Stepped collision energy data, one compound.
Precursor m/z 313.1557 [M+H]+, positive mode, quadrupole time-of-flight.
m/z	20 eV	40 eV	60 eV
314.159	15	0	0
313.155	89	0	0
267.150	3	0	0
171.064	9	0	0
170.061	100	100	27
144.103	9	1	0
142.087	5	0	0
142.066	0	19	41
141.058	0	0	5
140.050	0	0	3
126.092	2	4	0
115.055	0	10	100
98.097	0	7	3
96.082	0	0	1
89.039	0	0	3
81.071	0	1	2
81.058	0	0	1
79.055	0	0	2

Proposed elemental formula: C18H20N2O3. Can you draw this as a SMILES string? c1cccc(-c2c[nH]cc2C(=O)N2CC(C)C(C)(C(=O)O)C2)c1. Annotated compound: (3S,4S)-3,4-dimethyl-1-(4-phenyl-1H-pyrrole-3-carbonyl)pyrrolidine-3-carboxylic acid.
